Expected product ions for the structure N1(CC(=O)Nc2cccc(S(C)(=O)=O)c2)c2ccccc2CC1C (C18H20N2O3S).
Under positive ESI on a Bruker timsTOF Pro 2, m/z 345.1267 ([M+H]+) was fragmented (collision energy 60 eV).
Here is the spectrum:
91.055: 20 (C7H7+) | 106.065: 13 (C7H8N+) | 117.058: 73 (C8H7N+) | 118.065: 94 (C8H8N+) | 130.065: 90 (C9H8N+) | 131.073: 100 (C9H9N+) | 144.081: 11 (C10H10N+) | 146.097: 83 (C10H12N+).
CCS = 182.9
